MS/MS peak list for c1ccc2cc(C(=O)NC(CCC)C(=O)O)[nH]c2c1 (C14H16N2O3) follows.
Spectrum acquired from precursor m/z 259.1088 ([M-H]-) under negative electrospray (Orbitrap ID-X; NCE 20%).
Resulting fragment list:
(116.0496;39) (C8H6N-)
(215.1173;100) (C13H15N2O-)
(259.1069;27) (C14H15N2O3-)
